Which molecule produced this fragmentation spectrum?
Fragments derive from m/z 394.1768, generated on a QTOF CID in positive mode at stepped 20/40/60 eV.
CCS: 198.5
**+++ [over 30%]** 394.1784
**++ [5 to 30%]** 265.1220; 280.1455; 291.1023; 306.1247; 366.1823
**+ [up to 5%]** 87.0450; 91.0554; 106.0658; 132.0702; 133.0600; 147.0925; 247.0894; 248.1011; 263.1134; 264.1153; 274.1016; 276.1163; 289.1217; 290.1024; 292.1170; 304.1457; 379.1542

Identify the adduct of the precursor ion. [M+H]+. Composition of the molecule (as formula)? C22H23N3O4. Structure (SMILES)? c1ccc(OC)c(-c2cc(NC(=O)C3COCCO3)n(-c3ccc(C)cc3)n2)c1. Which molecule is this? N-[3-(2-methoxyphenyl)-1-(4-methylphenyl)-1H-pyrazol-5-yl]-1,4-dioxane-2-carboxamide.
